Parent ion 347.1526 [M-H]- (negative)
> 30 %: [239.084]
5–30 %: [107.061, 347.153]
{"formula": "C20H20N4O2", "smiles": "Cc1cccc(NC(=O)C2CCCN2C(=O)c2cccc3[nH]ccc23)n1", "instrument": "Bruker timsTOF Pro 2", "collision_energy": "20 eV", "ccs": "189.7"}
